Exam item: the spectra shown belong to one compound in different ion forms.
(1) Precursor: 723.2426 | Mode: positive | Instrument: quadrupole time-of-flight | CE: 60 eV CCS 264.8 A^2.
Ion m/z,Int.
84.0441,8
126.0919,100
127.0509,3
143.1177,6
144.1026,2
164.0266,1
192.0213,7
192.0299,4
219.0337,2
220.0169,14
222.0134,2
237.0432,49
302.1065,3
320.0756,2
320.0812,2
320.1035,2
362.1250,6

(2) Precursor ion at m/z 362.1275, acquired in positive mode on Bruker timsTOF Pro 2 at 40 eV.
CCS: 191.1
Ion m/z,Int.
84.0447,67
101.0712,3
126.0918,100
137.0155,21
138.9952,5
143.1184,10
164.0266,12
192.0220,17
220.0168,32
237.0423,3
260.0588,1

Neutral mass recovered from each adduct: 361.1177 from 723.2426 as [2M+H]+, 361.1202 from 362.1275 as [M+H]+.
1. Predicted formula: C18H20ClN3O3
2. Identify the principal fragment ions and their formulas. from the [2M+H]+ precursor, 237.0432 C11H10ClN2O2+; 220.0169 C11H7ClNO2+; 192.0213 C10H7ClNO+; 126.0919 C7H12NO+; 84.0441 C4H6NO+
3. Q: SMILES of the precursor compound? CC(C)N1CC(NC(=O)Cc2coc(-c3ccc(Cl)cc3)n2)CC1=O
4. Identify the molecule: 2-[2-(4-chlorophenyl)-1,3-oxazol-4-yl]-N-[5-oxo-1-(propan-2-yl)pyrrolidin-3-yl]acetamide
